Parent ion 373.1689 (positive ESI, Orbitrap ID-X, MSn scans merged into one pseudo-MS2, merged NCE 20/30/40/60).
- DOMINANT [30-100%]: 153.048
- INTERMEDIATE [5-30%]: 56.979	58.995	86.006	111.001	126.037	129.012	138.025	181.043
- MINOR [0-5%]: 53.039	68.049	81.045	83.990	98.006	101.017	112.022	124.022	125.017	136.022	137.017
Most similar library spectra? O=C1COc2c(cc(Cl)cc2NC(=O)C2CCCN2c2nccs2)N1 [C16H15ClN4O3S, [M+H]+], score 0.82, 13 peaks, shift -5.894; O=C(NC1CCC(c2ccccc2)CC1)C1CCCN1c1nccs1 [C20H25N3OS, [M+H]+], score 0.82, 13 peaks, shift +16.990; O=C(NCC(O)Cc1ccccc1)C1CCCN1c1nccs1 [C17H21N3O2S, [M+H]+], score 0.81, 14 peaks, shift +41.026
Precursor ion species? [M+H]+
What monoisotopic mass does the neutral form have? 372.1620
Formula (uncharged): C19H24N4O2S
Precursor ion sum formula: C19H25N4O2S+
Contained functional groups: amide, benzene ring, pyrrolidine, thiazole
Structural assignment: CN(C)C(=O)C(Cc1ccccc1)NC(=O)C1CCCN1c1nccs1
